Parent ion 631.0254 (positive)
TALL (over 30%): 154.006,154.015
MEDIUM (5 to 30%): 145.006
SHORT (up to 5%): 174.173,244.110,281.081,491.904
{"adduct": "[2M+H]+", "formula": "C11H10ClN3O4S", "precursor_ion": "C22H21Cl2N6O8S2+", "groups": "carboxylic acid, aniline nitrogen, sulfonamide, benzene ring, imidazole, aryl chloride", "smiles": "Cn1cnc(S(=O)(=O)Nc2ccc(C(=O)O)c(Cl)c2)c1", "instrument": "Bruker timsTOF Pro 2", "collision_energy": "60 eV", "ccs": "221.6"}
